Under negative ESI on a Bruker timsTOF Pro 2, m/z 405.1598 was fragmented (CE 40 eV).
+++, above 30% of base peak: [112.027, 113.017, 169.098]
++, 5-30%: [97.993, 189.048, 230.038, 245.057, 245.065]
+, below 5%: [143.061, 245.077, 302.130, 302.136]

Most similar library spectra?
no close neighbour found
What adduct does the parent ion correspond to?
[M+HCOO]-
Assigned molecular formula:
C18H24N4O2S
Determine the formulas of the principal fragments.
230.038 C11H8N3OS-; 189.048 C10H9N2S-; 169.098 C8H13N2O2-; 113.017 C4H5N2S-; 112.027 C4H4N2O2-
So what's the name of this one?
N-methyl-2-[N-(2-methylpropyl)-1-{3-[2-(methylsulfanyl)-1H-imidazol-1-yl]phenyl}formamido]acetamide
Structure, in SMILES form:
CNC(=O)CN(CC(C)C)C(=O)c1cccc(-n2ccnc2SC)c1
